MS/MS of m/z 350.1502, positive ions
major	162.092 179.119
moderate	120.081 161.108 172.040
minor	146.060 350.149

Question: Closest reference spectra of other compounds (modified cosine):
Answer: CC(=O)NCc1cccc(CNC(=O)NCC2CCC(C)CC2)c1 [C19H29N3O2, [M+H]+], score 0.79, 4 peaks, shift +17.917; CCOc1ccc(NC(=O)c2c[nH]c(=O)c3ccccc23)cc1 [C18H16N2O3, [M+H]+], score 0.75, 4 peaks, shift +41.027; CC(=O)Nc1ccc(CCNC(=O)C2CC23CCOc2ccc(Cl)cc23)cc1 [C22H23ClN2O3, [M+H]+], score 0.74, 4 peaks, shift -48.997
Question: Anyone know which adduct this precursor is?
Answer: [M+H]+
Question: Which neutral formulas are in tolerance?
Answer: C20H19N3O3 (+0.8 ppm), C13H19N9OS (-1.2 ppm), C10H26ClFN5O3P (-4.8 ppm); 65 CHNOPSFCl formulas within 10 ppm
Question: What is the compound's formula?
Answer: C20H19N3O3
Question: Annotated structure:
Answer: c1ccc(C(CNC(C)=O)NC(=O)c2c[nH]c(=O)c3ccccc23)cc1
Question: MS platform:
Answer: Bruker timsTOF Pro 2
Question: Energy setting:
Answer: 20 eV
Question: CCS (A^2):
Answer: 184.5
